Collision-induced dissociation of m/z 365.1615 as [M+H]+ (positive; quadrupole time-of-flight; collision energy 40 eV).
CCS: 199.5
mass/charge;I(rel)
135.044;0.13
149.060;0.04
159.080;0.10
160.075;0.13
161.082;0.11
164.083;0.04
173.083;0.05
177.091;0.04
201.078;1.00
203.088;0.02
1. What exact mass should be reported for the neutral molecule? 364.1535
2. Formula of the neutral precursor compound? C20H20N4O3
3. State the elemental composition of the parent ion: C20H21N4O3+
4. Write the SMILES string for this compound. CC1(C)Cc2cccc(OCC(=O)Nc3ccc(-c4nnc[nH]4)cc3)c2O1
